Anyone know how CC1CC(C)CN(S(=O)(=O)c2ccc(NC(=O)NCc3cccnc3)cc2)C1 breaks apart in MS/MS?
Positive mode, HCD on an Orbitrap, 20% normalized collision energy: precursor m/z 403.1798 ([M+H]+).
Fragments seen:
MZ	Abund [%]	ion
112.1117	8	C7H14N+
114.1274	12	C7H16N+
135.0548	5	C7H7N2O+
156.0110	6	C6H6NO2S+
290.0593	14	C13H12N3O3S+
403.1793	100	C20H27N4O3S+
